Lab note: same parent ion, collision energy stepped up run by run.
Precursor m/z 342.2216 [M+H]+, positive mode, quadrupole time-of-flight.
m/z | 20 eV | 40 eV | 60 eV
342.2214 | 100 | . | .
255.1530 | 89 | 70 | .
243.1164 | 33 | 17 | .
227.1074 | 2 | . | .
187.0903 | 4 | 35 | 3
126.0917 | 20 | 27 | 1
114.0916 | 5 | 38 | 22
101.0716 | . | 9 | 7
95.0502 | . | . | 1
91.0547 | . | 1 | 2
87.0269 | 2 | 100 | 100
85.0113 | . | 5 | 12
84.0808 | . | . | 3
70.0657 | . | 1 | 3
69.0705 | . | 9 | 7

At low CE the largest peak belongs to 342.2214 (C17H32N3O2S+); by high CE, 87.0269 (C4H7S+) is largest.
1. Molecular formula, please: C17H31N3O2S
2. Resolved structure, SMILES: CN(C(=O)N(CCN1CCOCC1)C1CCSC1)C1CCCC1
